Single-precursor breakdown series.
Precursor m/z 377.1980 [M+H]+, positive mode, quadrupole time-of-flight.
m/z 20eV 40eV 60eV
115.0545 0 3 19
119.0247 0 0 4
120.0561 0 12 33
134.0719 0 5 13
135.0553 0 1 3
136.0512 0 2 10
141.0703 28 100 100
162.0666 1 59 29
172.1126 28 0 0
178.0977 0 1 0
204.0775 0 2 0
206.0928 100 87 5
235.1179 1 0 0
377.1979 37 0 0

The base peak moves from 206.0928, C10H12N3O2+, at the lowest energy to 141.0703, C11H9+, at the highest.
1. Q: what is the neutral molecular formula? C22H24N4O2
2. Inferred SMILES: CN(Cc1cccc2ccccc12)C(=O)Nc1cccnc1N1CCOCC1
